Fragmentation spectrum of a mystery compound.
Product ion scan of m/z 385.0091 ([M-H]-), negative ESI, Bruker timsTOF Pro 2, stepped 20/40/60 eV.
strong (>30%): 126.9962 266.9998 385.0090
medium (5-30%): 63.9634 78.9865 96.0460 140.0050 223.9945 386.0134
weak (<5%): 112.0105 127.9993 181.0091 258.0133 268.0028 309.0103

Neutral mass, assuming [M-H]-: 385.0091 + 1.0073 = 386.0164 Da.
Taking C15H15ClN2O4S2 from the 233 candidates at 10 ppm (+0.5 ppm error, RDBE 9).
Reading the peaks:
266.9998 C11H8ClN2O2S-, loss of C4H6O2S
223.9945 C10H7ClNOS-, loss of C5H7NO3S
140.0050 C5H4N2OS-, loss of C10H10ClO3S
126.9962 C6H4ClO-, loss of C9H10N2O3S2
96.0460 C5H6NO-, loss of C10H8ClNO3S2
78.9865 CH3O2S-, loss of C14H11ClN2O2S
63.9634 O2S-, loss of C15H14ClN2O2S
Bond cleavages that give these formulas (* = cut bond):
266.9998 *NC(=O)c1csc(COc2ccc(Cl)cc2)n1
223.9945 *c1csc(COc2ccc(Cl)cc2)n1
140.0050 *Cc1nc(C(=O)N*)cs1
126.9962 *Oc1ccc(Cl)cc1
Correct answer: O=C(NC1CCS(=O)(=O)C1)c1csc(COc2ccc(Cl)cc2)n1 with formula C15H15ClN2O4S2
